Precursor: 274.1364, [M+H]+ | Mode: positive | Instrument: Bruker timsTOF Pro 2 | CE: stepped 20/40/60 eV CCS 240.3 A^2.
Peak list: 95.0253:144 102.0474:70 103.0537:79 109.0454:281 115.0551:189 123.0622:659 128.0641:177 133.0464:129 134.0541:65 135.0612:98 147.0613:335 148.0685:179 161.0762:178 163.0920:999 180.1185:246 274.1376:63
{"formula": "C15H16FN3O", "groups": "amide; benzene ring; pyrazole; aryl fluoride", "smiles": "c1cc(C(NC(=O)c2cn[nH]c2)C2CC2)cc(C)c1F"}
